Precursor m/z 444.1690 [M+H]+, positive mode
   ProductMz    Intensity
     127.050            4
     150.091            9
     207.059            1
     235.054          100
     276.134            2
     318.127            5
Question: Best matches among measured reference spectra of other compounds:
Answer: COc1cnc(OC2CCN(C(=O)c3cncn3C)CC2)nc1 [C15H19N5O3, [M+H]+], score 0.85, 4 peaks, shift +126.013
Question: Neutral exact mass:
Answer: 443.1627
Question: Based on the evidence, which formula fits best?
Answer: C21H25N5O4S
Question: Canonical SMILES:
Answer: COc1cnc(OC2CCN(C(=O)CC3CSc4nc5c(c(=O)n43)CCC5)CC2)nc1
Question: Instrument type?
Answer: Orbitrap ID-X
Question: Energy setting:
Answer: NCE 30%
